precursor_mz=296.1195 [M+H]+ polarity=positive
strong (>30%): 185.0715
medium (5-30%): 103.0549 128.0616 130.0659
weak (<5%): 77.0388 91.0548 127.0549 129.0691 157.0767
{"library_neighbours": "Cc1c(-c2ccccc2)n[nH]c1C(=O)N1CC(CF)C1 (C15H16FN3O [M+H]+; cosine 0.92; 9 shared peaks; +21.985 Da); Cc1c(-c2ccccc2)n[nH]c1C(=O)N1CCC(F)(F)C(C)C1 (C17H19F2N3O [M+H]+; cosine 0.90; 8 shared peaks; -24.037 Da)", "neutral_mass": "295.1121", "formula": "C17H14FN3O", "precursor_ion": "C17H15FN3O+", "fragments": "185.0715 C11H9N2O+; 77.0388 C6H5+", "smiles": "Cc1ccc(-c2cc(C(=O)Nc3ccccc3F)[nH]n2)cc1", "instrument": "Bruker timsTOF Pro 2", "collision_energy": "stepped 20/40/60 eV", "ccs": "170.9"}
